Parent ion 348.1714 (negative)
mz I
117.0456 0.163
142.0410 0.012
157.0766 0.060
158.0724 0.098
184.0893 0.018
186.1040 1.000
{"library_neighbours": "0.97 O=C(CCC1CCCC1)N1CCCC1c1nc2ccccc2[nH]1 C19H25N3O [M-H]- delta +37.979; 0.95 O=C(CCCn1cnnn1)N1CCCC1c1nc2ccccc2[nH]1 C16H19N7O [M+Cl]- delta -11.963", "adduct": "[M-H]-", "neutral_mass": "349.1790", "formula": "C21H23N3O2", "groups": "amide, methoxy, benzene ring, pyrrolidine, imidazole", "smiles": "COc1ccccc1CCC(=O)N1CCCC1c1nc2ccccc2[nH]1", "instrument": "Bruker timsTOF Pro 2", "collision_energy": "40 eV", "ccs": "255.8"}
